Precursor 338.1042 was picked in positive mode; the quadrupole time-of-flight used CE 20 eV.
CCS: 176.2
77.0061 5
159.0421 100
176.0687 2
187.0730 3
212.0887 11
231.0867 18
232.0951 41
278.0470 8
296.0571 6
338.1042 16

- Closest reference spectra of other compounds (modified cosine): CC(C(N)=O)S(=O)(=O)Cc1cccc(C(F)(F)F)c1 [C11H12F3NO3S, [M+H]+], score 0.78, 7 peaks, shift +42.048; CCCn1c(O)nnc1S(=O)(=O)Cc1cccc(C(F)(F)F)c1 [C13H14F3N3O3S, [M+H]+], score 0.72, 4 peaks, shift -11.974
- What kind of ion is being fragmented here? [M+H]+
- Molecular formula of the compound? C14H18F3NO3S
- Assign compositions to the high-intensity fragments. 232.0951 C11H13F3NO+, 212.0887 C11H12F2NO+, 159.0421 C8H6F3+
- List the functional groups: amide; sulfone; benzene ring; trifluoromethyl
- Give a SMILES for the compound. CC(C)S(=O)(=O)C(C)C(=O)NCc1ccc(C(F)(F)F)cc1
- Record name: 2-(propane-2-sulfonyl)-N-{[4-(trifluoromethyl)phenyl]methyl}propanamide
